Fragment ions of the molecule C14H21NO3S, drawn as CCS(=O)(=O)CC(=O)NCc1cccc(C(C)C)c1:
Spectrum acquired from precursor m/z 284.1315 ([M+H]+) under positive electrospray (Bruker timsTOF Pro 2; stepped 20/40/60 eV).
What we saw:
91.054 / 13 <C7H7+>
92.062 / 7 <C7H8+>
119.086 / 14 <C9H11+>
120.081 / 23 <C8H10N+>
134.060 / 5 <C8H8NO+>
135.011 / 7 <C4H7O3S+>
135.105 / 40 <C9H13N+>
148.077 / 6 <C9H10NO+>
150.129 / 100 <C10H16N+>
176.106 / 6 <C11H14NO+>
191.130 / 18 <C12H17NO+>
284.133 / 72 <C14H22NO3S+>
CCS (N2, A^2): 164.1
